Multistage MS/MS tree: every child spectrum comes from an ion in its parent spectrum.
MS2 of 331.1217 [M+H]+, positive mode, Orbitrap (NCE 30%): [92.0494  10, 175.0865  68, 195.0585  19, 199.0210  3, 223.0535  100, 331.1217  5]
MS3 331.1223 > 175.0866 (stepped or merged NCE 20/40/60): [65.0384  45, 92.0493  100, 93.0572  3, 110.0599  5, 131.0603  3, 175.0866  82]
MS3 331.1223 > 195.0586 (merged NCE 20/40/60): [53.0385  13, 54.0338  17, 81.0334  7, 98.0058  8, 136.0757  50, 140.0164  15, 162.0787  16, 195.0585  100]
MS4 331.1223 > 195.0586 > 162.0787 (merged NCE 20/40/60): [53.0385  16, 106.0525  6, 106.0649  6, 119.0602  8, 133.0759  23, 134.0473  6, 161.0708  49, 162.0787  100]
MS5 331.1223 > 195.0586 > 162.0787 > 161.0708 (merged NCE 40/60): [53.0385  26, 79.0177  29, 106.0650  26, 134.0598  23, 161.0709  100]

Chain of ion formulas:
C16H19N4O2S+ -(C6H8N2OS)-> C10H11N2O+
C16H19N4O2S+ -(C7H8N2O)-> C9H11N2OS+ -(HS)-> C9H10N2O+ -(H)-> C9H9N2O+
Question: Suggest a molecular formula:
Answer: C16H18N4O2S
Question: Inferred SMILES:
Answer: CCc1cc(=O)n2c(n1)SCC2CC(=O)NCc1ccncc1
